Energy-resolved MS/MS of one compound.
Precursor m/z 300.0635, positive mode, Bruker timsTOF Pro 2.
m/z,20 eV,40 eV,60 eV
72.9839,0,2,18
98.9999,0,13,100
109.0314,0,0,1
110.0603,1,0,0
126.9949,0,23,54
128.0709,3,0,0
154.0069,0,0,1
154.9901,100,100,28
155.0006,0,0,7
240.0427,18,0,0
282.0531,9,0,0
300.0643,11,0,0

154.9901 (C7H4ClO2+) dominates at low energy and 98.9999 (C5H4Cl+) at high energy.
Q: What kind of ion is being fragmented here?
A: [M+H]+
Q: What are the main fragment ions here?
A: 240.0427 C11H11ClNO3+, 154.9901 C7H4ClO2+, 126.9949 C6H4ClO+, 98.9999 C5H4Cl+
Q: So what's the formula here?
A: C13H14ClNO5
Q: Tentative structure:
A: C1COC(CC(=O)O)CN1C(=O)c1cc(O)ccc1Cl
